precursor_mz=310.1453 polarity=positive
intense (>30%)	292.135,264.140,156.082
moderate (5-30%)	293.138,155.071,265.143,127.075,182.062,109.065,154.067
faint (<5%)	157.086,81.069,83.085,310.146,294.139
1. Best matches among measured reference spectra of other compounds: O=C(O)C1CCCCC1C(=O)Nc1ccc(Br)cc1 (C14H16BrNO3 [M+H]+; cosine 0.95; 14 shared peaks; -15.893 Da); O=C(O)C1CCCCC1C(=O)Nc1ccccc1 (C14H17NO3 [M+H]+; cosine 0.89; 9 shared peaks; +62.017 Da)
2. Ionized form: [M+H]+
3. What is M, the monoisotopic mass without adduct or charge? 309.1376
4. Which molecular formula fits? C16H20FNO4
5. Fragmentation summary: 292.135 C16H19FNO3+; 264.140 C15H19FNO2+; 156.082 C8H11FNO+
6. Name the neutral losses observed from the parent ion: H2O (water) to 292.135; CH2O2 (formic acid (or H2O + CO)) to 264.140
7. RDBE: 7
8. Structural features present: carboxylic acid; amide; benzene ring; aryl fluoride
9. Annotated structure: C(C)Oc1ccc(NC(=O)C2CCCC(C(=O)O)C2)c(F)c1
10. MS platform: Bruker timsTOF Pro 2
11. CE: 20 eV
12. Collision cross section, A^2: 174.2
